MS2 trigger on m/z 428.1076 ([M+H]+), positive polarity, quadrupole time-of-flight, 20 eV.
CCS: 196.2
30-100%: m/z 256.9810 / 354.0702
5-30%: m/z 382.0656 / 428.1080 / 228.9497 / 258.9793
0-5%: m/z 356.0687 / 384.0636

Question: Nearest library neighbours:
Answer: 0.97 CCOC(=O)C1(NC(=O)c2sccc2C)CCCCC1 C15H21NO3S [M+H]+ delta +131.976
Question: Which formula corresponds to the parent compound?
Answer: C19H26BrNO5
Question: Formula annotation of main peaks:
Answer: 382.0656 C17H21BrNO4+, 354.0702 C16H21BrNO3+, 256.9810 C10H10BrO3+, 228.9497 C8H6BrO3+
Question: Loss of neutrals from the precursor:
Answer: C2H6O (ethanol) to 382.0656
Question: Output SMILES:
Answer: CCOC(=O)C1(NC(=O)c2cc(Br)c(OCC)c(OC)c2)CCCCC1
Question: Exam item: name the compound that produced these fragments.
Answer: ethyl 1-(3-bromo-4-ethoxy-5-methoxybenzamido)cyclohexane-1-carboxylate
